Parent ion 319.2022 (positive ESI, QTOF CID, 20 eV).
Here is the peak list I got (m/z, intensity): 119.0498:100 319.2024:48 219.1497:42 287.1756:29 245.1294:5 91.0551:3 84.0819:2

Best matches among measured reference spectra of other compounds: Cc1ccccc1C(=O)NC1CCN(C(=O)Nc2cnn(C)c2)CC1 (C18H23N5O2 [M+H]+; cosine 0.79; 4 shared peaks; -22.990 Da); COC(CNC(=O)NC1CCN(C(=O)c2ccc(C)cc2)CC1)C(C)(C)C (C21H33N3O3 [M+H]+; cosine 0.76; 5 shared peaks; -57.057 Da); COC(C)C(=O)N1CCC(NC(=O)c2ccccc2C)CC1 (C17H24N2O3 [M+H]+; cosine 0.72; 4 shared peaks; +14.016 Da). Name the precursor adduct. [M+H]+. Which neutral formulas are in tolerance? C18H26N2O3 (+1.8 ppm), C16H28F2N2S (+2.5 ppm), C17H31ClO3 (-3.9 ppm), C13H24F2N6O (-9.6 ppm); 17 CHNOPSFCl formulas within 10 ppm. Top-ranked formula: C18H26N2O3. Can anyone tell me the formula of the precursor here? C18H27N2O3+. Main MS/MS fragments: 287.1756 C17H23N2O2+; 219.1497 C13H19N2O+; 119.0498 C8H7O+. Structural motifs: amide; methoxy; benzene ring; piperidine. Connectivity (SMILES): O=C(NC1CCN(C(=O)CC(C)OC)CC1)c1ccccc1C.
